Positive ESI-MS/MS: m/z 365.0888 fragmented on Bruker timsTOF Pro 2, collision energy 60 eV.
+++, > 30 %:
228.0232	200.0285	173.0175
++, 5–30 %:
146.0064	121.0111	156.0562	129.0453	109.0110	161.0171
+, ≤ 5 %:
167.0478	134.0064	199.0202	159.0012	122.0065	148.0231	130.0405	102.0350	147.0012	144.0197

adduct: [M+H]+
formula: C16H14F2N4O2S
fragments: 228.0232 C11H6N3OS+
smiles: O=C(c1cnn2c(-c3cccs3)ccnc12)N1CCOC(C(F)F)C1
